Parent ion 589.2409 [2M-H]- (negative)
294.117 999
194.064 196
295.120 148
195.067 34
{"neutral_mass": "295.1242", "formula": "C15H21NO3S", "smiles": "CCSCc1ccc(C(=O)NCC(C)(C)C(=O)O)cc1", "instrument": "Bruker timsTOF Pro 2", "collision_energy": "40 eV", "ccs": "228.6"}
